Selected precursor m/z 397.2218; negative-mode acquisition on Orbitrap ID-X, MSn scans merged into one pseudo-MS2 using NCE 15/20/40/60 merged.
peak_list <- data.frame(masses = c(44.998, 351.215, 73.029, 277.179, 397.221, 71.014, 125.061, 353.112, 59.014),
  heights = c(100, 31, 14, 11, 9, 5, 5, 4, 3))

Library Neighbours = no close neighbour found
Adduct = [M+HCOO]-
Candidate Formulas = C21H33FOS (-0.1 ppm), C18H34F2O2S (-3.3 ppm), C20H32O5 (-3.9 ppm), C14H30F2N6S (+4.3 ppm); 12 CHNOPSFCl formulas within 5 ppm
Formula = C20H32O5
Smiles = CC(=O)C=CC1C(C)(O)C(O)C(OC(C)=O)C2C(C)(C)CCCC21C
Name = Sterebin B
Reported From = Stevia rebaudiana
